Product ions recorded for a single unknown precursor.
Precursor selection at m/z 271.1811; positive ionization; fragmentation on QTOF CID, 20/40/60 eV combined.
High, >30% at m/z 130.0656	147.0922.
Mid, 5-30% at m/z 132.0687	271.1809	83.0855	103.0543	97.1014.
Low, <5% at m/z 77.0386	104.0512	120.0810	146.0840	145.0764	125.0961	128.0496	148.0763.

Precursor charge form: [M+H]+
Mass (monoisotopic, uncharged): 270.1732
What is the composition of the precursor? C17H23N2O+
Assigned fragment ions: 147.0922 C9H11N2+, 132.0687 C8H8N2+, 130.0656 C9H8N+
Which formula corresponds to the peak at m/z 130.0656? C9H8N+
m/z 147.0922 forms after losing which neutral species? C8H12O
Notable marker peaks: 77.0386 = phenyl
Based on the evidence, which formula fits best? C17H22N2O
Index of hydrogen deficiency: 8
Which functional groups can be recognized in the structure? amide, benzene ring, indole
Structure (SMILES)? Cc1[nH]c2ccccc2c1NC(=O)CC1(C)CCCC1
